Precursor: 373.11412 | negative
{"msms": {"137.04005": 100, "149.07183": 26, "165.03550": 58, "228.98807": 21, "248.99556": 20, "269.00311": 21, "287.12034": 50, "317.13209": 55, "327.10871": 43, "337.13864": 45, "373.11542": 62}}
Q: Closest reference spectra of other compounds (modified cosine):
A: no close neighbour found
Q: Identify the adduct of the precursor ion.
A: [M+Cl]-
Q: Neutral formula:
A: C17H20F2N2O3
Q: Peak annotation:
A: 337.13864 C17H19F2N2O3-; 317.13209 C17H18FN2O3-; 287.12034 C16H16FN2O2-
Q: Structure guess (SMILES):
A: CC(C)N1C(=O)CCC1C(=O)NC1(c2c(F)cccc2F)COC1
Q: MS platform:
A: Orbitrap ID-X
Q: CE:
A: stepped or merged NCE 15/20/60
